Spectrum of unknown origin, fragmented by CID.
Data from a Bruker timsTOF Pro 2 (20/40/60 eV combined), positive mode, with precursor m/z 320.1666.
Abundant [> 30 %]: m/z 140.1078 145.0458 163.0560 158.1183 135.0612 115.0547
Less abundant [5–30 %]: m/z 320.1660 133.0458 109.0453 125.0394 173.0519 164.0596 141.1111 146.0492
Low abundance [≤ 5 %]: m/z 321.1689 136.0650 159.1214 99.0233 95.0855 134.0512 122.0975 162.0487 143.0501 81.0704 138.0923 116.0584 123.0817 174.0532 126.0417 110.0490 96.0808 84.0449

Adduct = [M+H]+
Formula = C18H22FNO3
Smiles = O=C(O)CCC1CCCCN1C(=O)C1CC1c1ccc(F)cc1
